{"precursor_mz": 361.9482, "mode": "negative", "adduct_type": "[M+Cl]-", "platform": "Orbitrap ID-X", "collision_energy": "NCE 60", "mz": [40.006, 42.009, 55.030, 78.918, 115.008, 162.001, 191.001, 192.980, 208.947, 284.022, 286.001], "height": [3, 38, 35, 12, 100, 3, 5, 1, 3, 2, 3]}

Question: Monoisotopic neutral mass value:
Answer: 326.9789
Question: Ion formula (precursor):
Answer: C10H10BrClN5OS-
Question: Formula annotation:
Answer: C10H10BrN5OS
Question: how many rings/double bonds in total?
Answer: 8
Question: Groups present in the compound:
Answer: amide; thioether; benzene ring; aryl bromide
Question: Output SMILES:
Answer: Cn1nnnc1SCC(=O)Nc1cccc(Br)c1
